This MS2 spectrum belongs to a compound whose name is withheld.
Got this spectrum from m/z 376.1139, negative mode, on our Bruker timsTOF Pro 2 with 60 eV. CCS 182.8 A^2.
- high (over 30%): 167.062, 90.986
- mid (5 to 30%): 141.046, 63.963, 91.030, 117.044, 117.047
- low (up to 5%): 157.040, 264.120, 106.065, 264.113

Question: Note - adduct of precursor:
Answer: [M-H]-
Question: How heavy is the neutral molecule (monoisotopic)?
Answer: 377.1209
Question: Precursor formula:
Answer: C18H19FN3O3S-
Question: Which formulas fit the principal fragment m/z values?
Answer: 167.062 C11H7N2-, 141.046 C9H5N2-, 117.044 C7H5N2-, 91.030 C5H3N2-, 90.986 C2H3O2S-, 63.963 O2S-
Question: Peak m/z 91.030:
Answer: C5H3N2-
Question: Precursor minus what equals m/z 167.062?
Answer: C7H12FNO3S
Question: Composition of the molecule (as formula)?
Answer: C18H20FN3O3S
Question: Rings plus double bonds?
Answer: 10
Question: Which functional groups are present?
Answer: amide, aniline nitrogen, benzene ring, pyridine, aryl fluoride
Question: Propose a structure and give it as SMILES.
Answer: CC1(C)CN(C(=O)c2cccnc2Nc2ccccc2F)CCS1(=O)=O
